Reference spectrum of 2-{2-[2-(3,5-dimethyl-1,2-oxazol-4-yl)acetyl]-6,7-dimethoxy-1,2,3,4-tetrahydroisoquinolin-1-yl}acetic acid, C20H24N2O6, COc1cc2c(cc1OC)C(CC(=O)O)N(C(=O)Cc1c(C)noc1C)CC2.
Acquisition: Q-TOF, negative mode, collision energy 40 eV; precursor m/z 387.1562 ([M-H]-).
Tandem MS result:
│ Peak m/z │ Abundance │ Ion │
│ 250.110 │ 64 │ C13H16NO4- │
│ 191.096 │ 5 │ C11H13NO2- │
│ 177.092 │ 26 │ C11H13O2- │
│ 176.072 │ 3 │ C10H10NO2- │
│ 162.068 │ 100 │ C10H10O2- │
│ 147.045 │ 38 │ C9H7O2- │
